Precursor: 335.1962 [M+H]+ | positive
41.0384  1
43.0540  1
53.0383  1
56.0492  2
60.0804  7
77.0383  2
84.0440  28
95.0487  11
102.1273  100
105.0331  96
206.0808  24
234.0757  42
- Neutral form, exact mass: 334.1893
- Which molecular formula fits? C18H26N2O4
- Product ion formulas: 234.0757 C12H12NO4+, 206.0808 C11H12NO3+, 105.0331 C7H5O+, 102.1273 C6H16N+, 84.0440 C4H6NO+
- Diagnostic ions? 105.0331 = benzoyl
- Suggested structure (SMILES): CCCN(CCC)C(=O)C(CCC(=O)O)NC(=O)c1ccccc1
- Name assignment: proglumide
- Instrument: Orbitrap ID-X
- Which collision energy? merged NCE 15/20/60
